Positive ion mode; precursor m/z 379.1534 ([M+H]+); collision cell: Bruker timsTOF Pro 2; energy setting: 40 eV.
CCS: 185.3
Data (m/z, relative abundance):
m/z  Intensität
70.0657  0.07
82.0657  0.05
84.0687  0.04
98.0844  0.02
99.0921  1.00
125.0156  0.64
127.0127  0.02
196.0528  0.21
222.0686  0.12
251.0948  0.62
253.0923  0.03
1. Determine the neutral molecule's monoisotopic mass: 378.1459
2. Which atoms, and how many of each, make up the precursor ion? C18H24ClN4O3+
3. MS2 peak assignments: 251.0948 C13H16ClN2O+, 222.0686 C12H13ClNO+, 196.0528 C10H11ClNO+, 125.0156 C7H6Cl+, 99.0921 C5H11N2+
4. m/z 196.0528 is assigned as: C10H11ClNO+
5. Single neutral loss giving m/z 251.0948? C5H8N2O2
6. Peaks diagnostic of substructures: 125.0156 = chlorobenzyl
7. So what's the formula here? C18H23ClN4O3
8. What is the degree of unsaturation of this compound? 9
9. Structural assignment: COC(C)c1noc(CN2CCN(C(=O)Cc3ccccc3Cl)CC2)n1
